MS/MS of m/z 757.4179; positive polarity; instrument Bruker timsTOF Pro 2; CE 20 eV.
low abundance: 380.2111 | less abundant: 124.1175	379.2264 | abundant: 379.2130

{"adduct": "[2M+H]+", "neutral_mass": "378.2056", "formula": "C22H26N4O2", "precursor_ion": "C44H53N8O4+", "fragments": "379.2130 C22H27N4O2+"}
